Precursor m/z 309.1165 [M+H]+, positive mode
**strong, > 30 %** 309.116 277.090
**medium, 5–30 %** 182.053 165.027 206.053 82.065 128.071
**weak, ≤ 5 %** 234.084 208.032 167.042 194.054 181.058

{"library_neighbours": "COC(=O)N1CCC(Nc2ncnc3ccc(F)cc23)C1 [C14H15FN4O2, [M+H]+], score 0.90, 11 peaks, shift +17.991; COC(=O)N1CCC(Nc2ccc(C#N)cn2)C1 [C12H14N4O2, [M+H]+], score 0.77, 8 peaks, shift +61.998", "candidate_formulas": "C14H14F2N4O2 (+2.4 ppm), C12H19F2N2O3P (-3.0 ppm), C9H20F3N2O4P (-6.7 ppm), C13H18F2O6 (+6.7 ppm), C9H12F4N8 (-9.4 ppm); 44 CHNOPSFCl formulas within 10 ppm", "formula": "C14H14F2N4O2", "precursor_ion": "C14H15F2N4O2+", "name": "methyl 3-[(6,7-difluoroquinazolin-4-yl)amino]pyrrolidine-1-carboxylate", "smiles": "COC(=O)N1CCC(Nc2ncnc3cc(F)c(F)cc23)C1", "instrument": "Bruker timsTOF Pro 2", "collision_energy": "stepped 20/40/60 eV", "ccs": "164.0"}
